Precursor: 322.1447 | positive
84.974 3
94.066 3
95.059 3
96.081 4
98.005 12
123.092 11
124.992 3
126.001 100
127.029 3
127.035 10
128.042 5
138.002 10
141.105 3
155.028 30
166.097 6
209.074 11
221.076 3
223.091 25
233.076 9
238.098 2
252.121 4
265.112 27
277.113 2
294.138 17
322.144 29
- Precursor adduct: [M+H]+
- Formula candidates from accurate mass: C13H19N7OS (+0.8 ppm), C14H21F2NO5 (-4.2 ppm), C15H20ClN5O (+5.6 ppm); 38 CHNOPSFCl formulas within 10 ppm
- Elemental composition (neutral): C13H19N7OS
- Can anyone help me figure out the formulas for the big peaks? 223.091 C11H15N2OS+; 209.074 C10H13N2OS+; 155.028 C6H7N2OS+; 126.001 C5H4NOS+; 98.005 C4H4NS+
- Report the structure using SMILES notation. n1nnc(CC2CCCN(C(=O)c3csc(CCN)n3)C2)[nH]1
- Record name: 2-(4-{3-[(1H-1,2,3,4-tetrazol-5-yl)methyl]piperidine-1-carbonyl}-1,3-thiazol-2-yl)ethan-1-amine
- MS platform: Bruker timsTOF Pro 2
- Which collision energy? 20/40/60 eV combined
- Collision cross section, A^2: 174.2
